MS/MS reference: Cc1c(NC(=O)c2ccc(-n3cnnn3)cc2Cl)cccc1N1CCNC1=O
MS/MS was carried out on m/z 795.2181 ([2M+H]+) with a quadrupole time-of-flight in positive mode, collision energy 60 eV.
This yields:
strong (>30%): 106.0708 176.0883 192.1139 218.0933
medium (5-30%): 179.0074
